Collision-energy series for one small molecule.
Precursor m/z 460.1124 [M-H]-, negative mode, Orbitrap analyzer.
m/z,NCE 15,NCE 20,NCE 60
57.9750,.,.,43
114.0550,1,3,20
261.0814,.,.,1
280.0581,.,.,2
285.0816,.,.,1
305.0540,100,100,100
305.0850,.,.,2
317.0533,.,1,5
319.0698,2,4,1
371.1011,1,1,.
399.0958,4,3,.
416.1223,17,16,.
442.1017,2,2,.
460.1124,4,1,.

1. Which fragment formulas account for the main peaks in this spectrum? 416.1223 C24H19FN3OS-, 305.0540 C18H10FN2S-
2. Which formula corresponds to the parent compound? C25H20FN3O3S
3. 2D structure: N#Cc1c(-c2ccc(F)cc2)cc(-c2ccccc2)nc1SCC(=O)N1CCCC1C(=O)O
